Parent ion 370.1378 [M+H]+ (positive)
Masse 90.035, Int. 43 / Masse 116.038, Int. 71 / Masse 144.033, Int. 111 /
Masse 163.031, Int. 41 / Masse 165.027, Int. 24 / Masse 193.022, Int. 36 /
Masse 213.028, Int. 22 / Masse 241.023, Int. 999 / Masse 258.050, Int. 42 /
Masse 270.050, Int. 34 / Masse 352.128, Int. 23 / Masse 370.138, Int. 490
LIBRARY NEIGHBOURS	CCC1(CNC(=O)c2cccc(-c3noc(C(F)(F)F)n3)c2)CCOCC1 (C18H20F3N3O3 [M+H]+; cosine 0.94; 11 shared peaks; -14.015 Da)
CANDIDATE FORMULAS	C17H18F3N3O3 (+1.3 ppm), C14H23Cl2F2N5 (+1.8 ppm), C14H25ClF5NS (-3.0 ppm), C13H22F6NO2P (+3.5 ppm); 94 CHNOPSFCl formulas within 10 ppm
FORMULA	C17H18F3N3O3
PRECURSOR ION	C17H19F3N3O3+
FRAGMENTS	270.050 C11H7F3N3O2+, 258.050 C10H7F3N3O2+, 241.023 C10H4F3N2O2+
GROUPS	amide; benzene ring; trifluoromethyl
SMILES	CC1(CNC(=O)c2cccc(-c3noc(C(F)(F)F)n3)c2)CCOCC1
INSTRUMENT	Bruker timsTOF Pro 2
COLLISION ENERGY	stepped 20/40/60 eV
CCS	186.1
